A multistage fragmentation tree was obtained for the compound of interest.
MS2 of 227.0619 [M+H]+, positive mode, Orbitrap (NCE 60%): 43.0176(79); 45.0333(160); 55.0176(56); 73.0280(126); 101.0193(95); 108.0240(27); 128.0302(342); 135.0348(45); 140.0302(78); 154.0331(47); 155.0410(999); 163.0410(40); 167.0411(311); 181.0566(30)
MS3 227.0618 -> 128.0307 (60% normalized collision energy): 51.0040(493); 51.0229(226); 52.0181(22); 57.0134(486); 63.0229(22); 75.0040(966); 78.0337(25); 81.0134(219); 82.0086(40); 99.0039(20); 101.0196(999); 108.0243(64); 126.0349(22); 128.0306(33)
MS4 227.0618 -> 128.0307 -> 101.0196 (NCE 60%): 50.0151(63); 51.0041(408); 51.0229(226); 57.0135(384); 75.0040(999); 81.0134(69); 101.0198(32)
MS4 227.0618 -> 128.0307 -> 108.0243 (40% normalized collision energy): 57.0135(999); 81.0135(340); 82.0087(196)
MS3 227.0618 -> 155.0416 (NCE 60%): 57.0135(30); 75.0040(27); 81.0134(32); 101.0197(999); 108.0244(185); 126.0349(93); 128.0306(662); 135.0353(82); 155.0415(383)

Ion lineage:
C10H9F2N2O2+ -(C3H4O2)-> C7H5F2N2+
1. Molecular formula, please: C10H8F2N2O2
2. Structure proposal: O=C(O)CCn1cnc2cc(F)c(F)cc21
